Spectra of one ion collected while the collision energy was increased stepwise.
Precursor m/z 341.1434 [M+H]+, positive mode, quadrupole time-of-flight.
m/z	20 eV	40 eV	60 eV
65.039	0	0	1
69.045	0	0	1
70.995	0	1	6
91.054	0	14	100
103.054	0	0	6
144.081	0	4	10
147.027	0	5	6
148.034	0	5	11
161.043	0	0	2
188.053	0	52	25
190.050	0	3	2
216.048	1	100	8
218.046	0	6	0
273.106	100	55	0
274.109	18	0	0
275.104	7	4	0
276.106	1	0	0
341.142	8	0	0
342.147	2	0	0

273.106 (C15H17N2OS+) rules the low-energy spectrum, and 91.054 (C7H7+) rules the high-energy one.
Question: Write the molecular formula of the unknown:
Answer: C18H20N4OS
Question: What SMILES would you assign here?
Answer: C(C(C)NC(=O)c1sc(Cc2ccccc2)nc1C)n1ccnc1
